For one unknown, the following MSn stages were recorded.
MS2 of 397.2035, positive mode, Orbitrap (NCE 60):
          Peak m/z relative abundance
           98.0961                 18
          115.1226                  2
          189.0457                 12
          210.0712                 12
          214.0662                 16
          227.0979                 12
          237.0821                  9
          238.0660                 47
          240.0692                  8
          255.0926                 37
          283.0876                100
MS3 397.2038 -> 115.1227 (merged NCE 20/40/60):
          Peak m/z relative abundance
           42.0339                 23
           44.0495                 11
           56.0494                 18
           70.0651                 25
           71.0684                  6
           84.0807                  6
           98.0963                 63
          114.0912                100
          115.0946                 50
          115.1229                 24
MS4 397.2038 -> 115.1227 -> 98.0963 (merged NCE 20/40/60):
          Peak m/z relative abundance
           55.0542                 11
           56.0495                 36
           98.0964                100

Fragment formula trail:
C22H26FN4O2+ -(C16H11FN2O2)-> C6H15N2+ -(H3N)-> C6H12N+
adduct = [M+H]+
formula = C22H25FN4O2
smiles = Cc1[nH]c(C=C2C(=O)Nc3ccc(F)cc32)c(C)c1C(=O)NCCN1CCCC1
name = Toceranib
